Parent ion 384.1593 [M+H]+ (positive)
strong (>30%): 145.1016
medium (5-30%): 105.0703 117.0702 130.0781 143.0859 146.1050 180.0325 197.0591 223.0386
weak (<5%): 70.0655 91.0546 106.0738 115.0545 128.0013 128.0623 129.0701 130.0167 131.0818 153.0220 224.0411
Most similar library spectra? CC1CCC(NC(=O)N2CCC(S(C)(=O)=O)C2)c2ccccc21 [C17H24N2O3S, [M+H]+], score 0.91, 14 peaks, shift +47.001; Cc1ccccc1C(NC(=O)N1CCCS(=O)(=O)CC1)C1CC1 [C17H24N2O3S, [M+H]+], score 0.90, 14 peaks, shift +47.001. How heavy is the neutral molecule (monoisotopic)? 383.1513. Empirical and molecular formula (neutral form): C20H22ClN5O. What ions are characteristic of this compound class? 91.0546 = benzyl/tropylium. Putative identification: N-(2-{3-chloropyrazolo[1,5-a]pyrimidin-6-yl}ethyl)-3-[(4-methylphenyl)methyl]azetidine-1-carboxamide. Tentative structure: c1nc2c(Cl)cnn2cc1CCNC(=O)N1CC(Cc2ccc(C)cc2)C1. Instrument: Bruker timsTOF Pro 2. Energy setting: 40 eV. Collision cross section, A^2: 180.9.
